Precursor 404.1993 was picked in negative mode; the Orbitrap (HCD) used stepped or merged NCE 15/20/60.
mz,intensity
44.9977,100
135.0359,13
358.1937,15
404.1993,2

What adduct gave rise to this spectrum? [M+HCOO]-
Losses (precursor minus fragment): CH2O2 (formic acid from the adduct) to 358.1937
Suggest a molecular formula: C20H26FN3O2
Functional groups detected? amide; methoxy; aniline nitrogen; nitrile; benzene ring; piperidine; aryl fluoride
Connectivity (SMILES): COC1CCCC1CNC(=O)C1CCN(c2ccc(C#N)cc2F)CC1
